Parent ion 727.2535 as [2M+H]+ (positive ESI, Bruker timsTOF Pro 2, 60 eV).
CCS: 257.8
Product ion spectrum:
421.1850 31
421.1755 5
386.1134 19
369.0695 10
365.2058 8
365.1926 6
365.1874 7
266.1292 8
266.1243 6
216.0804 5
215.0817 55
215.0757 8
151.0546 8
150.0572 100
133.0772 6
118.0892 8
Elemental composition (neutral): C20H17N3O4. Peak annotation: 150.0572 C8H8NO2+, 133.0772 C8H9N2+. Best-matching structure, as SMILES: O=C1CC(C(=O)Nc2cccc3[nH]ccc23)CN1c1ccc2c(c1)OCO2.
